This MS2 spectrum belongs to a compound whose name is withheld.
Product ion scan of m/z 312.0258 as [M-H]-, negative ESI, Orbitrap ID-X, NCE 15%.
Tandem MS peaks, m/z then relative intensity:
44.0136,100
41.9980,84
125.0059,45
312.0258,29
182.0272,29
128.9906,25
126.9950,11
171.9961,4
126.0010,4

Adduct [M-H]- -> M = 312.0258 + 1.0073 = 313.0331 Da
Mass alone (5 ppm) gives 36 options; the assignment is C14H13ClFNO2S, error -2.8 ppm, RDBE 8.
So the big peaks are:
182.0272 C8H8NO2S-, loss of C6H4ClF
128.9906 C6H3ClF-, loss of C8H9NO2S
125.0059 C6H5OS-, loss of C8H7ClFNO
44.0136 CH2NO-, loss of C13H10ClFOS
41.9980 CNO-, loss of C13H12ClFOS; cyanate
Best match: O=C(NCCC(O)c1cccs1)c1c(F)cccc1Cl [C14H13ClFNO2S]
